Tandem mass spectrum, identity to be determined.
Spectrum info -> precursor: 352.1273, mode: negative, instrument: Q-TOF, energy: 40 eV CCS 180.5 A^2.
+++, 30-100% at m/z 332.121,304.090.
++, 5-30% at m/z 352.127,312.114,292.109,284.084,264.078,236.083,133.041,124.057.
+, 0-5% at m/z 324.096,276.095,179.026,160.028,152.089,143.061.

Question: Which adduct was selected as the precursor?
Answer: [M-H]-
Question: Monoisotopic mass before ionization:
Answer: 353.1351
Question: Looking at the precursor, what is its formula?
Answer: C17H17F3N3O2-
Question: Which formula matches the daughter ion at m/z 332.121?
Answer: C17H16F2N3O2-
Question: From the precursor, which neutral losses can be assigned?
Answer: FH (hydrogen fluoride) to 332.121
Question: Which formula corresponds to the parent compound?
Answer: C17H18F3N3O2
Question: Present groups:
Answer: amide; piperidine; furan; pyrazole; trifluoromethyl
Question: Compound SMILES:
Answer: O=C(c1cc(-c2ccco2)[nH]n1)N1CCC(C(F)(F)F)C2(CCC2)C1
